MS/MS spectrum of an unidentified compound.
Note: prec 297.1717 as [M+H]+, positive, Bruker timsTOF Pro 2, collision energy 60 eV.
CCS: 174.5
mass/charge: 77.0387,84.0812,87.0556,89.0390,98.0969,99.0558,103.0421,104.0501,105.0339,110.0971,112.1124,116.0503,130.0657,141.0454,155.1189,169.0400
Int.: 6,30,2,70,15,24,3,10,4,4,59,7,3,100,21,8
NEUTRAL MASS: 296.1637
PRECURSOR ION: C17H21N4O+
FRAGMENTS: 169.0400 C10H5N2O+; 141.0454 C9H5N2+; 112.1124 C7H14N+; 98.0969 C6H12N+; 84.0812 C5H10N+
DIAGNOSTIC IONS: 84.0812 = tetrahydropyridinium (piperidine type), 77.0387 = phenyl
FORMULA: C17H20N4O
RDBE: 10
GROUPS: tertiary amine; aniline nitrogen; nitrile; benzene ring; piperidine
SMILES: c1ccccc1-c1nc(C#N)c(NCCN2CCCCC2)o1
